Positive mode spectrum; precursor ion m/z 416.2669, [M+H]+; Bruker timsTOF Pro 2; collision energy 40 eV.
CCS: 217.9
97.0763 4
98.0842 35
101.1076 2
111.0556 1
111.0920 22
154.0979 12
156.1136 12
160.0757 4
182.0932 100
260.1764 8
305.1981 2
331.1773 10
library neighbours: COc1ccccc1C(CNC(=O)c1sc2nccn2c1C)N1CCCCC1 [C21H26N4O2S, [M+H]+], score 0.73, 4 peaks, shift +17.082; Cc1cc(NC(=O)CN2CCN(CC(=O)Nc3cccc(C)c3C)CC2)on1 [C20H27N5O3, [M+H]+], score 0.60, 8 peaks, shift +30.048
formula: C22H33N5O3
groups: amide, imide, tertiary amine, urea, benzene ring, piperazine
smiles: Cc1cccc(NC(=O)CN2CCN(CC(=O)NC(=O)NC3CCCC3)CC2)c1C
name: 2-(4-{2-[(cyclopentylcarbamoyl)amino]-2-oxoethyl}piperazin-1-yl)-N-(2,3-dimethylphenyl)acetamide
